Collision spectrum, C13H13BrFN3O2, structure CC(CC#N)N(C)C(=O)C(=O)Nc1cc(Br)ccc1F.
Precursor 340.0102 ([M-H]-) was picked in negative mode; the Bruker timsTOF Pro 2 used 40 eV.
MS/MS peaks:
78.9192  73 Br-, 151.0500  9 C7H7N2O2-, 187.9510  74 C6H4BrFN-, 195.9398  100 C7H3BrNO-, 211.9346  2, 224.9676  24, 252.9586  2, 252.9656  2
CCS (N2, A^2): 169.8
